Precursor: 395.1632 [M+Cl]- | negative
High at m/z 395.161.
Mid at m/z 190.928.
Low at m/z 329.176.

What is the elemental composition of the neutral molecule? C21H28O5
Write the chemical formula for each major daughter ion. 329.176 C20H25O4-
Resolved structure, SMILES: CC12C=CC(=O)C=C1CCC1C2C(O)CC2(C)C1CCC2(O)C(=O)CO
Putative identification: prednisolone
MS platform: Orbitrap ID-X
Collision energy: NCE 20
